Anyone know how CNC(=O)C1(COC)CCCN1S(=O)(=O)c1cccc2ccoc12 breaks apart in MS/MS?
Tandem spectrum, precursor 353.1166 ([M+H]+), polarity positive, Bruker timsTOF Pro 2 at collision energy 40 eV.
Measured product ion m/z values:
Mz = [180.996, 117.034, 114.092, 112.076, 98.061, 89.039, 82.066, 80.050];
ab = [0.45, 1.00, 0.99, 0.39, 0.14, 0.16, 0.27, 0.10];
assignment = ["C8H5O3S+", "C8H5O+", "C6H12NO+", "C6H10NO+", "C5H8NO+", "C7H5+", "C5H8N+", "C5H6N+"]
CCS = 171.3
